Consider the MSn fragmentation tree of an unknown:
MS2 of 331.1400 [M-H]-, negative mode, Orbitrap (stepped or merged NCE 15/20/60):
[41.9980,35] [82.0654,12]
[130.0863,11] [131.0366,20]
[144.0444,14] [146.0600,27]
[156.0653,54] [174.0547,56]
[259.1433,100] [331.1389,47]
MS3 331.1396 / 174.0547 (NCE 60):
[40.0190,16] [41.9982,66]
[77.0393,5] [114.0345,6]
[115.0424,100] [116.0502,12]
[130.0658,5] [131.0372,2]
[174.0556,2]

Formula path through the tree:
C16H19N4O4-, minus C8H13O3 gives C8H6N4O-
Q: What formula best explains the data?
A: C16H20N4O4
Q: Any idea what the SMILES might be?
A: CC(C)CC(NC(=O)C(C)n1nnc2ccccc2c1=O)C(=O)O
